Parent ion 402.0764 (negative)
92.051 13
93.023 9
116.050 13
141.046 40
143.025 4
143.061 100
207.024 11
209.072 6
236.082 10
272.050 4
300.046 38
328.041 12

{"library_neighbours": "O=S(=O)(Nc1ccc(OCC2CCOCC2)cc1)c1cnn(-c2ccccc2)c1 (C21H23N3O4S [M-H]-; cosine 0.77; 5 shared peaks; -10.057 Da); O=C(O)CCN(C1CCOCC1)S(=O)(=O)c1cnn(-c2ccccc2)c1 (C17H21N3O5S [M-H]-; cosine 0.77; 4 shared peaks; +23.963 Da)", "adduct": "[M-H]-", "neutral_mass": "403.0838", "formula": "C18H17N3O6S", "smiles": "COc1cc(C(=O)O)cc(NS(=O)(=O)c2cnn(-c3ccccc3)c2)c1OC", "instrument": "Bruker timsTOF Pro 2", "collision_energy": "60 eV", "ccs": "191.8"}
